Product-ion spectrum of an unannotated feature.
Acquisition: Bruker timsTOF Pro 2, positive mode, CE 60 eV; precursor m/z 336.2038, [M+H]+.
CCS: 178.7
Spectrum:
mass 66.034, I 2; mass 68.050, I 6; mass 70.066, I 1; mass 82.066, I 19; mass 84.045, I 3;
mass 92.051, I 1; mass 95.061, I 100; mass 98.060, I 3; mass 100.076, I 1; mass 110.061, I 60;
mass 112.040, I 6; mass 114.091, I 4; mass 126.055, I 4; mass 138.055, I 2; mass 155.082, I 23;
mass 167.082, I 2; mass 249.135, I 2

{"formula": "C16H25N5O3", "smiles": "Cc1n[nH]cc1CNC(=O)C1CC(=O)N(CCN2CCOCC2)C1"}
